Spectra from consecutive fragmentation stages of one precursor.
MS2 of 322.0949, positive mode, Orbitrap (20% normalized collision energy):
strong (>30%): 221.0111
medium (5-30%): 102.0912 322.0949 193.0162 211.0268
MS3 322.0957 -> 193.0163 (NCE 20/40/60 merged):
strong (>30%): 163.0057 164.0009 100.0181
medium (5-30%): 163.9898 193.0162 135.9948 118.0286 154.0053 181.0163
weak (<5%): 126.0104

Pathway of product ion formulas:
C15H17ClN3O3+ -(C6H11NO2)-> C9H6ClN2O+
ADDUCT	[M+H]+
FORMULA	C15H16ClN3O3
SMILES	n1cn(CC(=O)NCC2CCCO2)c(=O)c2ccc(Cl)cc12
